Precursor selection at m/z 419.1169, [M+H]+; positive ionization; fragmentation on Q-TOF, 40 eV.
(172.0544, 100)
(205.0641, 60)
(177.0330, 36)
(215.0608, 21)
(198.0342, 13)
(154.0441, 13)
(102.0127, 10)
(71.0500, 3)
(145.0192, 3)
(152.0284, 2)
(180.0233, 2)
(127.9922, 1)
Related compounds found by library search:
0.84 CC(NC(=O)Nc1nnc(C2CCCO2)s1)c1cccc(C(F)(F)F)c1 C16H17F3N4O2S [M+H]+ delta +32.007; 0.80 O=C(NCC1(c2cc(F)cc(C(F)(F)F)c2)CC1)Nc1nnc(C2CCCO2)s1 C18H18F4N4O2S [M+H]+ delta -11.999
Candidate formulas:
C22H18N4O3S (-0.8 ppm), C17H18F4N4O2S (+2.3 ppm), C15H26ClF2N2O3PS (+9.1 ppm); 236 CHNOPSFCl formulas within 10 ppm
MolecularFormula:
C17H18F4N4O2S
Annotate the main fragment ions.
205.0641 C10H9F4+, 172.0544 C6H10N3OS+, 102.0127 C2H4N3S+, 71.0500 C4H7O+
In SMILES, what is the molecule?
CC(C)(NC(=O)Nc1nnc(C2CCCO2)s1)c1ccc(F)c(C(F)(F)F)c1
